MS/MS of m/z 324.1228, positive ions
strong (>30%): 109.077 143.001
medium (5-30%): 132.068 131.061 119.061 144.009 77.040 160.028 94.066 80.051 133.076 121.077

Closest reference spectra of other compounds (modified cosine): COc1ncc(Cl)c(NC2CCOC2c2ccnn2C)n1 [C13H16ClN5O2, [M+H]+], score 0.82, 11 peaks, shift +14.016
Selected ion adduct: [M+H]+
Elemental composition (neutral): C14H18ClN5O2
RDBE: 8
Which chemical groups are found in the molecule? methoxy; pyrazole; pyrimidine; aryl chloride
Molecular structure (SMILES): COc1ncc(Cl)c(NC2CCOC2c2cnn(C)c2C)n1
Instrument: Bruker timsTOF Pro 2
Collision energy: 60 eV
Collision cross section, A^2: 174.2
